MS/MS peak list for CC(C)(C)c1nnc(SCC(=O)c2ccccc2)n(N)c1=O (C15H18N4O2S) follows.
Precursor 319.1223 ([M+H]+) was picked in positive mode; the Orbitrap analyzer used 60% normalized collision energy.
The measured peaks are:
57.070	95
77.038	51
91.054	999
95.049	129
105.033	673
123.026	54
130.030	106
